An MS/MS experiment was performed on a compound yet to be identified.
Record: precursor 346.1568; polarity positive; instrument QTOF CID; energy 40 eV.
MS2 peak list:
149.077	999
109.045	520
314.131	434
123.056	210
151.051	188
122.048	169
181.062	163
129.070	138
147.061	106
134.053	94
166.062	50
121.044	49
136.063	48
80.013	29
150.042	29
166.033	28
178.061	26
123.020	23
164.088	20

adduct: [M+H]+
neutral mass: 345.1489
fragments: 314.131 C17H17FN3O2+, 181.062 C8H9N2O3+, 149.077 C10H10F+, 147.061 C10H8F+, 134.053 C9H7F+, 129.070 C10H9+, 123.056 C6H7N2O+, 109.045 C7H6F+
neutral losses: CH4O (methanol) to 314.131
formula: C18H20FN3O3
smiles: COCCn1nc(C(=O)N2CCCC2c2cccc(F)c2)ccc1=O
